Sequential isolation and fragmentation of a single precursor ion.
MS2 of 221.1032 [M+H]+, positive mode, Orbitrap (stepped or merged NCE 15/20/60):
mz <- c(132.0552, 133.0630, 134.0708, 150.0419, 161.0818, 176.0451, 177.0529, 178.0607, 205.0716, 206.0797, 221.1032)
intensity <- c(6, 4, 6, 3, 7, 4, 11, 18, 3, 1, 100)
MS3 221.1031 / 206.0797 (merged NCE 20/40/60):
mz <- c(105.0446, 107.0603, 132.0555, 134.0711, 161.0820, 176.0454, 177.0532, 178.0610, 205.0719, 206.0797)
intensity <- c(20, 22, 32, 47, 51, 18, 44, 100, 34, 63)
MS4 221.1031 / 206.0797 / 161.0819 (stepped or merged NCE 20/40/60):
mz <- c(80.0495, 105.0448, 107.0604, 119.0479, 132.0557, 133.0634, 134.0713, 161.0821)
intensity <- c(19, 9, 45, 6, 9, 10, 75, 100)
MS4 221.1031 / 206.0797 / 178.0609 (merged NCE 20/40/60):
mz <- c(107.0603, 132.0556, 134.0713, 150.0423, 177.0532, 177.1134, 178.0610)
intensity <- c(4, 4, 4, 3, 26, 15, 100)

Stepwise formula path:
C10H13N4O2+, minus CH3 gives C9H10N4O2+, minus CHO2 gives C8H9N4+
C10H13N4O2+, minus CH3 gives C9H10N4O2+, minus CH2N gives C8H8N3O2+
{"formula": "C10H12N4O2", "smiles": "c1(C(=O)O)cc2c(N(C)C)ncnc2n1C"}
